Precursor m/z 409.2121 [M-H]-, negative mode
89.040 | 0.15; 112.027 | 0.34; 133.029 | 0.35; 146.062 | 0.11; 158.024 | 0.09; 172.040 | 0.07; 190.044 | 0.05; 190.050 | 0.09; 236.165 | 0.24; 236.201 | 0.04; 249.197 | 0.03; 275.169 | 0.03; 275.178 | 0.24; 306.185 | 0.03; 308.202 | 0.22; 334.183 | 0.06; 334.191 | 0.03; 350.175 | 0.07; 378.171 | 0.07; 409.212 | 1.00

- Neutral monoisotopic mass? 410.2206
- Empirical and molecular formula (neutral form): C24H30N2O4
- Determine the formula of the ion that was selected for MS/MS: C24H29N2O4-
- Peak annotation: 308.202 C21H26NO-; 275.178 C16H23N2O2-; 133.029 C8H5O2-; 112.027 C4H4N2O2-; 89.040 C7H5-
- Annotation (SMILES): CNC(=O)CN(CC12CC3CC(CC(C)(C3)C1)C2)C(=O)c1cccc2c1OC(=O)C2
- MS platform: Bruker timsTOF Pro 2
- Which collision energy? 40 eV
- CCS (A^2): 200.3
